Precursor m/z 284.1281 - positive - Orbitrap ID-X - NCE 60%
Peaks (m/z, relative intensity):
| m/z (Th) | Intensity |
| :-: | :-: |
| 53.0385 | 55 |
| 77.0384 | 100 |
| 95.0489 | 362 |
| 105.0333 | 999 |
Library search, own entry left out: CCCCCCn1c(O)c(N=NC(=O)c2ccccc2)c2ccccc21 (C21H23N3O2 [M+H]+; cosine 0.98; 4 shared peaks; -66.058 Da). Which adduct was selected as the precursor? [M+H]+. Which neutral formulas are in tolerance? C17H17NO3 (-0.1 ppm), C7H15F2N7O3 (+1.3 ppm), C12H20F3NOS (-3.3 ppm), C11H18N5O2P (+3.6 ppm); 15 CHNOPSFCl formulas within 5 ppm. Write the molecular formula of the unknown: C17H17NO3. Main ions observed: 105.0333 C7H5O+; 77.0384 C6H5+. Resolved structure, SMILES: C(Cc1ccccc1)(NC(=O)c1ccccc1)C(=O)OC. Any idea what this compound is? N-Benzoyl-L-Phenylalanine Methyl Ester.
